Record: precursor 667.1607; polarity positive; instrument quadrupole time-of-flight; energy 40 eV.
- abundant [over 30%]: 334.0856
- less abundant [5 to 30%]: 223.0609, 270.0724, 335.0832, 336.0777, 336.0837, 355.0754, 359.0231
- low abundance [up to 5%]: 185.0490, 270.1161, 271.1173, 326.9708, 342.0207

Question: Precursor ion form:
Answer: [2M+H]+
Question: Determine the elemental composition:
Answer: C17H16ClNO4
